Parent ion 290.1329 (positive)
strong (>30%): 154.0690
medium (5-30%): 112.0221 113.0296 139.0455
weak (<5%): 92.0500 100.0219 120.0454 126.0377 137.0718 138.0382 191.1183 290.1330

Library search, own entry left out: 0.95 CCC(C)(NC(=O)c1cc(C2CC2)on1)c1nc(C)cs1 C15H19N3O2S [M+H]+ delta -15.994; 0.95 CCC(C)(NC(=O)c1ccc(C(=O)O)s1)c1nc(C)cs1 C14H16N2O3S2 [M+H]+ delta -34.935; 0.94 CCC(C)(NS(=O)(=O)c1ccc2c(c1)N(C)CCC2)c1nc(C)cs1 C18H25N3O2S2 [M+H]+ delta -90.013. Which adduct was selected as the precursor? [M+H]+. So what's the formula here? C15H19N3OS. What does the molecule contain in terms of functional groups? amide; pyridine; thiazole. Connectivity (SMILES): CCC(C)(NC(=O)c1ccc(C)nc1)c1nc(C)cs1. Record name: 6-methyl-N-[2-(4-methyl-1,3-thiazol-2-yl)butan-2-yl]pyridine-3-carboxamide. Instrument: Bruker timsTOF Pro 2. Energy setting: 20/40/60 eV combined. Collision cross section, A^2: 170.1.
